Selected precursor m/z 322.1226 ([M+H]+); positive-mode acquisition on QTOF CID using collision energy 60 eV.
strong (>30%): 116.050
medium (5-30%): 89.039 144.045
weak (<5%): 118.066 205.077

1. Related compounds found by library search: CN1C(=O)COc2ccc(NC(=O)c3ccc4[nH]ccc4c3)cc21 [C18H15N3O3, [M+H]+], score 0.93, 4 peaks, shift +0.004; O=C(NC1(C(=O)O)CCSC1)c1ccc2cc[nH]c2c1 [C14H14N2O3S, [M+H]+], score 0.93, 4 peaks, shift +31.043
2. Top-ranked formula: C15H19N3O3S
3. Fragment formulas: 144.045 C9H6NO+, 116.050 C8H6N+
4. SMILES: CCS(=O)(=O)N1CCN(C(=O)c2ccc3[nH]ccc3c2)CC1
